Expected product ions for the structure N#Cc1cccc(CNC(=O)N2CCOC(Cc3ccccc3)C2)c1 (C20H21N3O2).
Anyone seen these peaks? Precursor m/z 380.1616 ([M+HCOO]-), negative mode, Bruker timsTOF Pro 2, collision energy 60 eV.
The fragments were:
(158.097, 2) = C11H12N-, (119.050, 14) = C8H7O-, (117.034, 3) = C8H5O-, (102.035, 76) = C7H4N-, (91.055, 100) = C7H7-, (84.045, 28) = C4H6NO-, (66.035, 7) = C4H4N-
CCS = 195.6
